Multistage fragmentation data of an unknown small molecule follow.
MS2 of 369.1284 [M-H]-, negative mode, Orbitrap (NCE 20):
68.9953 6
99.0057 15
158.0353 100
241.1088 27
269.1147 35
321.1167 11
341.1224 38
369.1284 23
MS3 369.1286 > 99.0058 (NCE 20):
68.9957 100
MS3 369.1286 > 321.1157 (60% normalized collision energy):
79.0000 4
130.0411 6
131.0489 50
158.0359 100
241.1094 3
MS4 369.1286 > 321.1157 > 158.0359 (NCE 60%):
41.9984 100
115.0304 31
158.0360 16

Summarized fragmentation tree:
C15H16F3N6O2- -(C13H14N6O)-> C2H2F3O-
C15H16F3N6O2- -(FHN2)-> C15H15F2N4O2-
- Deduce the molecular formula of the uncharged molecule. C15H17F3N6O2
- What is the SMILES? c1cc(NC(=O)N2CCCC(OCC(F)(F)F)C2)ccc1-n1cnnn1
